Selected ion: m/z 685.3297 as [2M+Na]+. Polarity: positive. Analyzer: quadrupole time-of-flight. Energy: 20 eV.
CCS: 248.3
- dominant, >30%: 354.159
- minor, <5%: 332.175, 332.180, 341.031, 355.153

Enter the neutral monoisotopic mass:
331.1696
Empirical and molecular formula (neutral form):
C18H22FN3O2
Calculated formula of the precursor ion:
C36H44F2N6NaO4+
